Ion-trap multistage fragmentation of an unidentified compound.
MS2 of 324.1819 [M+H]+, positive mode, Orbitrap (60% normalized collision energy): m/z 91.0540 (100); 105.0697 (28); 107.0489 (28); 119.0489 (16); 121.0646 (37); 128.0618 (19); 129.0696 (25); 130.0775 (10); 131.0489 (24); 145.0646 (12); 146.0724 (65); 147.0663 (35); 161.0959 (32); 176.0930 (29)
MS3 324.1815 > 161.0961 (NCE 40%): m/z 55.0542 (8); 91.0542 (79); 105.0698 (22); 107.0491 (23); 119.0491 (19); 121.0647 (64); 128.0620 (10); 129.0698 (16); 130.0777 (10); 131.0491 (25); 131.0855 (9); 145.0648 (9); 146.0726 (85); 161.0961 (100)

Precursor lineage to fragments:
C18H22N5O+ -(C7H9N5)-> C11H13O+
Q: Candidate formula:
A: C18H21N5O
Q: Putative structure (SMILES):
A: Cc1nc(N2CCCC2c2cccc(OC)c2)c2cnn(C)c2n1
